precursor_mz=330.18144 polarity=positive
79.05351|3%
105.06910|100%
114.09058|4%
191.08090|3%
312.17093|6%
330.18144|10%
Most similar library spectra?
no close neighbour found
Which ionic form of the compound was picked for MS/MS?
[M+H]+
Provide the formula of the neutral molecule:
C18H23N3O3
So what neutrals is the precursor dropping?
H2O (water) to 312.17093
SMILES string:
Cc1ccccc1CNC1CC(Cn2cc(C(=O)O)cn2)CC1O
Instrument:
Orbitrap ID-X
CE:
NCE 20%
